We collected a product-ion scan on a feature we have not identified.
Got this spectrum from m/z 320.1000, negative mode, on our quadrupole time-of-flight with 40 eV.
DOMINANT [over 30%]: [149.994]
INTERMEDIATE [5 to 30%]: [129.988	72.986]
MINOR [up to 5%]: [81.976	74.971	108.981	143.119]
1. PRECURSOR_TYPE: [M-H]-
2. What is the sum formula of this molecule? C11H17F2N5O2S
3. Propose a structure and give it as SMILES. CC(NC(=O)Nc1nnc(C(F)F)s1)C(=O)NC(C)(C)C
